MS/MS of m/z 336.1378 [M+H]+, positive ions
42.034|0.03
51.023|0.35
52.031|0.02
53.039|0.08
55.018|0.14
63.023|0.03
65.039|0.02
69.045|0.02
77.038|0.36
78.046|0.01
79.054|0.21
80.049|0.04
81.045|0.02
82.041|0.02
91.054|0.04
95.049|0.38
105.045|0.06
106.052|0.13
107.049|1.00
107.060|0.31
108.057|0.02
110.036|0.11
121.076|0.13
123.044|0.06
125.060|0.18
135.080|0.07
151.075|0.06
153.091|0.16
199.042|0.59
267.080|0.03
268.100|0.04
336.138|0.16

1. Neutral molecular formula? C16H21N3O3S
2. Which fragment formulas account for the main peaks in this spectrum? 199.042 C9H11O3S+, 107.049 C7H7O+, 77.038 C6H5+
3. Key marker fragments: 77.038 = phenyl
4. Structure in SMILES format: CCOc1ccc(S(=O)(=O)N2CCCC2c2ncc[nH]2)c(C)c1
5. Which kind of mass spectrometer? Orbitrap ID-X, MSn scans merged into one pseudo-MS2
6. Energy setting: NCE 20/30/40/60 merged
